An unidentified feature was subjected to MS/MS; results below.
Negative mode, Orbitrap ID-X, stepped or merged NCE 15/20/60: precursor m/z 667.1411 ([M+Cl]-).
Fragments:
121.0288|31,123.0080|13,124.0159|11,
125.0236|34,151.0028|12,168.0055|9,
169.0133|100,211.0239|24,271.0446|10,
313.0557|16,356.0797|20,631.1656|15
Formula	C30H32O15
Smiles	CC12CC3(O)OC(O1)C1(COC(=O)c4ccccc4)C3CC21OC1OC(COC(=O)c2cc(O)c(O)c(O)c2)C(O)C(O)C1O
Name	galloylpaeoniflorin
Reported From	Paeonia lactiflora, Paeonia suffruticosa and 3 more
